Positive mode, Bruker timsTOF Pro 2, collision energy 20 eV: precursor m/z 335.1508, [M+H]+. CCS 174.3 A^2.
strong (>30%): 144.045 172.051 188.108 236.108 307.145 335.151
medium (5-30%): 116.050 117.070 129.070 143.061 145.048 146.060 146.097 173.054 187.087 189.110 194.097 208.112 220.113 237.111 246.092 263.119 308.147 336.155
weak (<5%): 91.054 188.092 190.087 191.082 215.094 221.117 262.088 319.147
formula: C19H18N4O2
smiles: O1CCN(C(=O)c2ccccc2-n2ccnn2)CC1c1ccccc1
